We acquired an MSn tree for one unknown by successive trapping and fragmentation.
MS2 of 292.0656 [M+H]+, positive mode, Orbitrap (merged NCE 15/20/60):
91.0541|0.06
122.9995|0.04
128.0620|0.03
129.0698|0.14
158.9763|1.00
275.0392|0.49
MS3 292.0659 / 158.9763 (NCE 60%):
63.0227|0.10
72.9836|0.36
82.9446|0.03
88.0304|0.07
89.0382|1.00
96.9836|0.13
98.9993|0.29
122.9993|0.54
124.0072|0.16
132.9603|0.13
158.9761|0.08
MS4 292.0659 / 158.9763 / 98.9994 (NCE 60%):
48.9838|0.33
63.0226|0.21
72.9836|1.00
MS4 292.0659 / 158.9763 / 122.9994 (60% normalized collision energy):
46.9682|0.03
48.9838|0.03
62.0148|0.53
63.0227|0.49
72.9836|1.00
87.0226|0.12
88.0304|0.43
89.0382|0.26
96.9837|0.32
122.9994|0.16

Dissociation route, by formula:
C16H16Cl2N+, minus C9H11N gives C7H5Cl2+, minus C2HCl gives C5H4Cl+
C16H16Cl2N+, minus C9H11N gives C7H5Cl2+, minus ClH gives C7H4Cl+
1. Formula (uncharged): C16H15Cl2N
2. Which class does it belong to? Benzenoids > Tetralins
3. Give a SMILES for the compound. NC1CCC(c2ccc(Cl)c(Cl)c2)c2ccccc21
4. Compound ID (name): Dasotraline
